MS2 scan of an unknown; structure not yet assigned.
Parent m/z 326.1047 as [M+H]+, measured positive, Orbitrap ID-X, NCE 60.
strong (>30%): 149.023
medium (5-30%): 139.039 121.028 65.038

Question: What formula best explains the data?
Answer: C15H19NO5S
Question: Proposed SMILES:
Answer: CC(C)CS(=O)(=O)C1CN(C(=O)c2ccc3c(c2)OCO3)C1
